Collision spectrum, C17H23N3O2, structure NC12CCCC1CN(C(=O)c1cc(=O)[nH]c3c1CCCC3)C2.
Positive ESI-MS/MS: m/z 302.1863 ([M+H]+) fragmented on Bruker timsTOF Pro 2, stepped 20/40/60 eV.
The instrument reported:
low abundance: 77.0390 [C6H5+] 79.0545 [C6H7+] 91.0544 [C7H7+] 92.0506 [C6H6N+] 93.0702 [C7H9+] 103.0547
less abundant: 120.0814 [C8H10N+] 130.0657 [C9H8N+] 148.0765 [C9H10NO+] 285.1609 [C17H21N2O2+]
abundant: 176.0715 [C10H10NO2+] 302.1876 [C17H24N3O2+]
CCS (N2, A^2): 176.9
